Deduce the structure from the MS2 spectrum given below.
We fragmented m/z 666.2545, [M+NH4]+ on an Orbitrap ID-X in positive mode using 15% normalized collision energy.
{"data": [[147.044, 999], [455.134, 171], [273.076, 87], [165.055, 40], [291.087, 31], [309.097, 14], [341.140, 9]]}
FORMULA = C35H36O12
NAME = feroxin B
SMILES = c12cc(O)cc(O)c1C(C)CC(OC1OC(COC(=O)C=Cc3ccc(O)cc3)C(OC(=O)C=Cc3ccc(O)cc3)C(O)C1O)C2
